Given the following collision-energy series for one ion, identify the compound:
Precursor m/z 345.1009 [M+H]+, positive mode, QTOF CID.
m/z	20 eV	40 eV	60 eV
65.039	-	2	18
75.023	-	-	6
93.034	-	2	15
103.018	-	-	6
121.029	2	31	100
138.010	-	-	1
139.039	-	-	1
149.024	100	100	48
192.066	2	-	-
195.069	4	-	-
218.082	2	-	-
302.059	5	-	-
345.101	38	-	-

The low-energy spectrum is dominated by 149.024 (C8H5O3+), the high-energy spectrum by 121.029 (C7H5O2+).
Question: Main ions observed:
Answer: 149.024 C8H5O3+, 121.029 C7H5O2+, 93.034 C6H5O+
Question: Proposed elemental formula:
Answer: C18H17ClN2O3
Question: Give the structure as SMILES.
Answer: O=C(O)c1cccc(C(=O)N2CCN(c3cccc(Cl)c3)CC2)c1
